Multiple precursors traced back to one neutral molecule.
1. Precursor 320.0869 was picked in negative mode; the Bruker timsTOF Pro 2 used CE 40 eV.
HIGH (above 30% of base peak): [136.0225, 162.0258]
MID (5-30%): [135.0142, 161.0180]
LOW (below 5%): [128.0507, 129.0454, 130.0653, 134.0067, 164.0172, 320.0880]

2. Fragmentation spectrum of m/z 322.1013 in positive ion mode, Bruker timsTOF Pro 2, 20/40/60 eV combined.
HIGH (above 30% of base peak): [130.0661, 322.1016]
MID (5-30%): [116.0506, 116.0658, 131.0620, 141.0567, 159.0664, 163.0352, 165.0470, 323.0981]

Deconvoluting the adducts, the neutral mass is 321.0942 from 320.0869 as [M-H]-; 321.0940 from 322.1013 as [M+H]+.
{"formula": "C18H15N3OS", "fragments": "from the [M-H]- precursor, 162.0258 C8H6N2S-, 161.0180 C8H5N2S-, 136.0225 C7H6NS-, 135.0142 C7H5NS-, 130.0653 C9H8N-", "smiles": "N#Cc1c(NC(=O)Cc2c[nH]c3ccccc23)sc2c1CCC2"}
